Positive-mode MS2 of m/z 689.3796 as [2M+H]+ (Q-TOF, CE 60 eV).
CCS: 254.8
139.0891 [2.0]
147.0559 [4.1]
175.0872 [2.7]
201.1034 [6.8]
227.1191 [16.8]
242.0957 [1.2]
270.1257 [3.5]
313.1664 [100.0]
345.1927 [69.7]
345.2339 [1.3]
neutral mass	344.1848
formula	C18H24N4O3
precursor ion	C36H49N8O6+
fragments	345.1927 C18H25N4O3+; 313.1664 C17H21N4O2+; 227.1191 C14H15N2O+
rdbe	9
groups	methoxy; tertiary amine; nitrile; urea; benzene ring; piperidine
smiles	COCCN1C(=O)NC2CN(CCOc3ccccc3C#N)CCC21
name	2-{2-[(3aR,7aS)-1-(2-methoxyethyl)-2-oxo-octahydro-1H-imidazo[4,5-c]pyridin-5-yl]ethoxy}benzonitrile
